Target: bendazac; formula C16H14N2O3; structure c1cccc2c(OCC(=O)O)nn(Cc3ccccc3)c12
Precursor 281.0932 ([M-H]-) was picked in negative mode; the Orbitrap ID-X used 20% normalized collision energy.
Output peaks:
mzs = [41.9982, 102.0346, 132.0325, 145.0401, 146.0481, 159.0558, 177.0663, 192.0812, 207.0681, 208.0759, 219.0920, 223.0868, 237.1021, 281.0922]
intensities = [3, 2, 48, 10, 3, 16, 5, 2, 3, 28, 2, 100, 8, 5]
